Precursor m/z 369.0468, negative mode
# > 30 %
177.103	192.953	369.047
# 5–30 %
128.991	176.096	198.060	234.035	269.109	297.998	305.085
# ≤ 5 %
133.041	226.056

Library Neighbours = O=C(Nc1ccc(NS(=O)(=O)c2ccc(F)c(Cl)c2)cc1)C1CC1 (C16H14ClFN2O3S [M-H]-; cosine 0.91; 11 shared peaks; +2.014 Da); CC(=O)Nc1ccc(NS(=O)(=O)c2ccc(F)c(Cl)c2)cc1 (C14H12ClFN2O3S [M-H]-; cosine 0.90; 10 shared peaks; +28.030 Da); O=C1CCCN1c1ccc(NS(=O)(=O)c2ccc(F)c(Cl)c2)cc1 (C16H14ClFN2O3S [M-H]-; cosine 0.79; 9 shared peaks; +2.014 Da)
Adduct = [M-H]-
Neutral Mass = 370.0554
Formula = C16H16ClFN2O3S
Fragments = 226.056 C10H12NO3S-; 192.953 C6H3ClFO2S-; 177.103 C10H13N2O-; 176.096 C10H12N2O-; 128.991 C6H3ClF-
Smiles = CC(C)C(=O)Nc1ccc(NS(=O)(=O)c2ccc(F)c(Cl)c2)cc1
Instrument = Bruker timsTOF Pro 2
Collision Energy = 40 eV
Ccs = 184.1
